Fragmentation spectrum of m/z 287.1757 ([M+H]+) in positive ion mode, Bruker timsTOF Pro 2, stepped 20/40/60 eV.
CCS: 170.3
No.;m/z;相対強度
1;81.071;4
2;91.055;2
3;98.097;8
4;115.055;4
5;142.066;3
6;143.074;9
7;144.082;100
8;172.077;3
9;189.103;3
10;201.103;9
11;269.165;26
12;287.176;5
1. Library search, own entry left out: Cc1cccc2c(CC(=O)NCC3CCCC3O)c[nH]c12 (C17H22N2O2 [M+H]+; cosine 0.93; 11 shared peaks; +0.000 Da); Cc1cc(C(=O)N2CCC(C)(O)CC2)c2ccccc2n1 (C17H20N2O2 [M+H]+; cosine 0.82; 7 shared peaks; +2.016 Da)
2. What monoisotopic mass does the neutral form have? 286.1681
3. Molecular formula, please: C17H22N2O2
4. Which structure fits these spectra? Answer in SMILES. Cc1cccc2[nH]cc(CC(=O)NCC3CCCC3O)c12
